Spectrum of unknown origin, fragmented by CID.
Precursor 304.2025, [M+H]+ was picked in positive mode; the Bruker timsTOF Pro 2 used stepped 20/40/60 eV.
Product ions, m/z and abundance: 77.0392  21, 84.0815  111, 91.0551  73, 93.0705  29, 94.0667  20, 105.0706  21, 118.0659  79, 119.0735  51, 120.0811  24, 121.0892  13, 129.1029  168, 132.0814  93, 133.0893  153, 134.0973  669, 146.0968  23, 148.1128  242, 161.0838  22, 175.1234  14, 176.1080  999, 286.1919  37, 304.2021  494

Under [M+H]+, neutral M equals 304.2025 - 1.0073 = 303.1952 Da.
Within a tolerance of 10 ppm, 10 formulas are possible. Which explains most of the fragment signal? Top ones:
C10H25N9S -0.5 ppm, 49%
C17H25N3O2 +1.8 ppm, 99%
C10H22FN9O +6.9 ppm, 93%
Fragment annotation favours C17H25N3O2, with a +1.8 ppm error and RDBE of 7.
MS2 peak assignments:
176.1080 C11H14NO+, loss of C6H12N2O
148.1128 C10H14N+, loss of C7H12N2O2
134.0973 C9H12N+, loss of C8H14N2O2
133.0893 C9H11N+, loss of C8H15N2O2
132.0814 C9H10N+, loss of C8H16N2O2
129.1029 C6H13N2O+, loss of C11H13NO
84.0815 C5H10N+, loss of C12H16N2O2
Annotation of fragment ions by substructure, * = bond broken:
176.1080 *C(=O)CCc1cccc(N(C)C)c1
148.1128 *CCc1cccc(N(C)C)c1
134.0973 *Cc1cccc(N(C)C)c1
133.0893 *Cc1cccc(N(C)C)c1
The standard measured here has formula C17H25N3O2 and structure CN(C)c1cccc(CCC(=O)NC2CCCCNC2=O)c1.
